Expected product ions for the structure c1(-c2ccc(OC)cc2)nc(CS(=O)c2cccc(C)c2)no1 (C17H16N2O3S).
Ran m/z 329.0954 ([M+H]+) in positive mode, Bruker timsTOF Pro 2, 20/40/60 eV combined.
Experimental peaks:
77.039 : 15, 92.026 : 5, 107.050 : 10, 111.027 : 2, 134.060 : 3, 135.045 : 100, 139.022 : 11, 190.074 : 47, 329.096 : 4
Collision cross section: 173.5
